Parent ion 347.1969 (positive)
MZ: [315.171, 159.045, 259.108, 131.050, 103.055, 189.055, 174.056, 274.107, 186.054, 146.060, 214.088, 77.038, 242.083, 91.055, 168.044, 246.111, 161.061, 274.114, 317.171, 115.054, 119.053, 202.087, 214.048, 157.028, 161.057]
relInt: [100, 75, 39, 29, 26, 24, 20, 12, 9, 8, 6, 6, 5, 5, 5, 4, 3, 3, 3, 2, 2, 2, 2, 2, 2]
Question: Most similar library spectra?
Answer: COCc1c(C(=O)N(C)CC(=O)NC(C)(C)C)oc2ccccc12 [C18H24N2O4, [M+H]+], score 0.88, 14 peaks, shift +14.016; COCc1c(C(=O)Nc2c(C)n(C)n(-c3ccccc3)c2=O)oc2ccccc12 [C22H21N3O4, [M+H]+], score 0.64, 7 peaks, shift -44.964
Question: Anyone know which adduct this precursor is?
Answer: [M+H]+
Question: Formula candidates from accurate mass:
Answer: C19H26N2O4 (+1.1 ppm), C14H29F3N2O2S (-1.6 ppm), C12H23F5N6 (-2.3 ppm), C9H27FN8O3S (-4.2 ppm), C14H26F4N2O3 (+4.8 ppm); 38 CHNOPSFCl formulas within 10 ppm
Question: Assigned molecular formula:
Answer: C19H26N2O4
Question: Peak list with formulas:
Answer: 315.171 C18H23N2O3+, 259.108 C14H15N2O3+, 159.045 C10H7O2+, 131.050 C9H7O+, 103.055 C8H7+
Question: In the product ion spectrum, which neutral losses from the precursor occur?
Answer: CH4O (methanol) to 315.171
Question: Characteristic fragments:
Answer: 77.038 = phenyl
Question: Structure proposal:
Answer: C(C)N(CC(=O)NC(C)(C)C)C(=O)c1oc2ccccc2c1COC
Question: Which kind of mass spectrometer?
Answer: Bruker timsTOF Pro 2
Question: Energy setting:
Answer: 20/40/60 eV combined
Question: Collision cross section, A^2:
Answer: 182.1
